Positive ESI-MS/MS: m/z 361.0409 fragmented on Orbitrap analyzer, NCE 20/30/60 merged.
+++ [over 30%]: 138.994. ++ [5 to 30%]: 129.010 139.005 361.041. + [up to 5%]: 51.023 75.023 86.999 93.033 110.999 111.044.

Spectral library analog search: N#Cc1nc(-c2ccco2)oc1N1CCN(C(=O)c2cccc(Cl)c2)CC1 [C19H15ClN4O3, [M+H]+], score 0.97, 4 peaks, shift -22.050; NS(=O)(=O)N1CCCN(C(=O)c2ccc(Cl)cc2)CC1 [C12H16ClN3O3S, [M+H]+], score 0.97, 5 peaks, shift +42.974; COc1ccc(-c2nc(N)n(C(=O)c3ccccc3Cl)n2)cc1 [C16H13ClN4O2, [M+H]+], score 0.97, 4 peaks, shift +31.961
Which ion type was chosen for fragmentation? [M+H]+
MONOISOTOPIC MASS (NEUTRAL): 360.0335
Suggest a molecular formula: C17H13ClN2O3S
Main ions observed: 138.994 C7H4ClO+
Which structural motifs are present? thioether, benzene ring, imidazole, aryl chloride
Structure, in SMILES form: CSc1nc2cc3c(cc2n1C(=O)c1cccc(Cl)c1)OCCO3
